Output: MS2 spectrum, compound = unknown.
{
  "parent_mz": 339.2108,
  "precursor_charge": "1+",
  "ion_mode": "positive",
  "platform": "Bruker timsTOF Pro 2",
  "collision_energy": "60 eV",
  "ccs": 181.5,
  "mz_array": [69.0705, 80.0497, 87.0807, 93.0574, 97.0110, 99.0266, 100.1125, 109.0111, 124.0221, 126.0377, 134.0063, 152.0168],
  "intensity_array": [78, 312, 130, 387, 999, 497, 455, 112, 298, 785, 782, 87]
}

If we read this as [M+H]+, the neutral should be 339.2108 - 1.0073 = 338.2035 Da.
How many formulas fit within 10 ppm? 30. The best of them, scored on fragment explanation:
C18H30N2O2S +2.1 ppm, 100%
C11H27FN8OS +6.7 ppm, 74%
C13H28F2N6S -8.6 ppm, 71%
C16H29F3N2S +9.4 ppm, 71%
C18H30N2O2S accounts for the largest share of fragment intensity and is selected (+2.1 ppm, RDBE 5).
Breaking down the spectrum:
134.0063 C7H4NS+, loss of C11H27NO2
126.0377 C6H8NS+, loss of C12H23NO2
100.1125 C6H14N+, loss of C12H17NO2S
99.0266 C5H7S+, loss of C13H24N2O2
97.0110 C5H5S+, loss of C13H26N2O2
93.0574 C6H7N+, loss of C12H24NO2S
80.0497 C5H6N+, loss of C13H25NO2S
Give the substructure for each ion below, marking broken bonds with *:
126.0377 *NCC(*)c1cccs1
100.1125 *N1CCC(C)CC1
99.0266 *C(*)c1cccs1
97.0110 *C(*)c1cccs1
Spectrum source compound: CC1CCN(C(CNC(=O)C(C)(O)C(C)C)c2cccs2)CC1, C18H30N2O2S.
